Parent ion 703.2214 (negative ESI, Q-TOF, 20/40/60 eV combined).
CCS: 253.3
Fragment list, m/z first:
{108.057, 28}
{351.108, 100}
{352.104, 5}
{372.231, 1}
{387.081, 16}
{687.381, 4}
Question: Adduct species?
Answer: [2M-H]-
Question: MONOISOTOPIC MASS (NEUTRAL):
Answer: 352.1147
Question: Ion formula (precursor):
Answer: C32H29F6N8O4-
Question: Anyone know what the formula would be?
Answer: C16H15F3N4O2
Question: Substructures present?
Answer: urea, benzene ring, trifluoromethyl
Question: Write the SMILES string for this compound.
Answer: Cc1nnccc1NC(=O)NC1(c2cccc(OC(F)(F)F)c2)CC1
